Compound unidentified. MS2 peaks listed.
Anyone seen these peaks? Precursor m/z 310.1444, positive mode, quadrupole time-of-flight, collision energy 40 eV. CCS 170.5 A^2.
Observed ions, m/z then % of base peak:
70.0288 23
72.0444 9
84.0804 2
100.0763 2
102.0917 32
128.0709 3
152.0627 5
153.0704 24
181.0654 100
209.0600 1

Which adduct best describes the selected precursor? [M+H]+. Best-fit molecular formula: C19H19NO3. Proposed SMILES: CC1COCCN1C(=O)Cc1coc2ccc3ccccc3c12. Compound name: 1-(3-methylmorpholin-4-yl)-2-{naphtho[2,1-b]furan-1-yl}ethan-1-one.
